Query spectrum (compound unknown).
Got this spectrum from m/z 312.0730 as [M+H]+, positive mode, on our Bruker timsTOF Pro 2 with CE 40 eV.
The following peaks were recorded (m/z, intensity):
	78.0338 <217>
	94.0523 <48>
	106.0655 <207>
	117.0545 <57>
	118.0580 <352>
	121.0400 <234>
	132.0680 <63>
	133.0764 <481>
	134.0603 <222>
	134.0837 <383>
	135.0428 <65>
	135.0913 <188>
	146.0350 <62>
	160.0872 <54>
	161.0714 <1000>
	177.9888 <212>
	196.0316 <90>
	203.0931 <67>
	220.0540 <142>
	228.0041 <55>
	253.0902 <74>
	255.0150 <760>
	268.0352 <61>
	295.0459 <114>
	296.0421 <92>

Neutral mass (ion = [M+H]+): 312.0730 - 1.0073 = 311.0657 Da.
Within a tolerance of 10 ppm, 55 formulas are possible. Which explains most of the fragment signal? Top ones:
C14H15ClFN3S -0.6 ppm, 84%
C12H11F2N5OS +1.6 ppm, 92%
C10H13F3N3O3P +3.4 ppm, 84%
C9H10ClN9O2 +3.6 ppm, 81%
C9H9F4N5O3 +5.1 ppm, 81%
For C12H11F2N5OS, m/z 135.0428 corresponds to C6H5N3O+; C14H15ClFN3S offers no such fragment.
Consensus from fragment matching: C12H11F2N5OS (+1.6 ppm error, RDBE 9).
Proposed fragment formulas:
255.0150 C9H5F2N4OS+, loss of C3H7N
177.9888 C4H2F2N3OS+, loss of C8H10N2
161.0714 C9H9N2O+, loss of C3H3F2N3S
135.0913 C8H11N2+, loss of C4HF2N3OS
133.0764 C8H9N2+, loss of C4H3F2N3OS
121.0400 C6H5N2O+, loss of C6H7F2N3S
78.0338 C5H4N+, loss of C7H8F2N4OS
Cleavage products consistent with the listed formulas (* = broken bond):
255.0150 *c1ccc(C(=O)Nc2nnc(C(F)F)s2)cn1
177.9888 *C(=O)Nc1nnc(C(F)F)s1
161.0714 *C(=O)c1ccc(NC2CC2)nc1
135.0913 *c1ccc(NC2CC2)nc1
Structure: O=C(Nc1nnc(C(F)F)s1)c1ccc(NC2CC2)nc1 (C12H11F2N5OS).
